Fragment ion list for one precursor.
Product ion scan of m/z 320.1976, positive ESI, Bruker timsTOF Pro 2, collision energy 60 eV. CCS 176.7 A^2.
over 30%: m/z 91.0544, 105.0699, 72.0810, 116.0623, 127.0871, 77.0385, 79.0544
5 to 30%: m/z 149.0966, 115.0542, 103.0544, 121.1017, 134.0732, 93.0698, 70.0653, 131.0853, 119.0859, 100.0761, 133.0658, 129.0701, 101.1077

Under [M+H]+, neutral M equals 320.1976 - 1.0073 = 319.1903 Da.
17 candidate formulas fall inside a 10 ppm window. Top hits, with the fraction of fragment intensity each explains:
C17H25N3O3 +2.3 ppm, 100%
C11H26N7O2P +5.5 ppm, 85%
C10H22FN9O2 +7.1 ppm, 87%
C12H23F2N7O -9.1 ppm, 85%
C15H24F3N3O +10.0 ppm, 85%
We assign C17H25N3O3, which fits the MS/MS peaks best (+2.3 ppm; RDBE = 7).
The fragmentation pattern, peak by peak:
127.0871 C6H11N2O+, loss of C11H15NO2
116.0623 C9H8+, loss of C8H18N3O3
105.0699 C8H9+, loss of C9H17N3O3
91.0544 C7H7+, loss of C10H19N3O3; benzyl/tropylium
79.0544 C6H7+, loss of C11H19N3O3
77.0385 C6H5+, loss of C11H21N3O3; phenyl
72.0810 C4H10N+, loss of C13H16N2O3
Answer: C17H25N3O3, Cc1cc(CCNC(=O)N2CC(=O)N(C)C(C)C2)cc(C)c1O
